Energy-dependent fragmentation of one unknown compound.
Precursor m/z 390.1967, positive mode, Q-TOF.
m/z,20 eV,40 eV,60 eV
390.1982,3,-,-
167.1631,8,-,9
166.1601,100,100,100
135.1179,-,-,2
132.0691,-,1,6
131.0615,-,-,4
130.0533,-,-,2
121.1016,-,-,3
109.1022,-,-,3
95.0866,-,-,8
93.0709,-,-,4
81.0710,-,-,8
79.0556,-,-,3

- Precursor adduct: [M+H]+
- Annotate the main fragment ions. 166.1601 C11H20N+
- Composition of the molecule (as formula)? C19H27N5O2S
- Annotated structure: CS(=O)(=O)c1ccc(-n2nnnc2CN2CCCC3(CCCCC3)C2)cc1
